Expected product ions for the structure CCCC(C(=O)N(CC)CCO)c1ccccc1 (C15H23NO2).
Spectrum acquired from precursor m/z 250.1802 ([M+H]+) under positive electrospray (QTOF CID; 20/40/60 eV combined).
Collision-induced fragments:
0-5%: 65.039 [C5H5+] 205.123 [C13H17O2+] 250.181 [C15H24NO2+]
5-30%: 72.081 [C4H10N+] 90.092 [C4H12NO+] 133.102 [C10H13+]
30-100%: 91.055 [C7H7+]
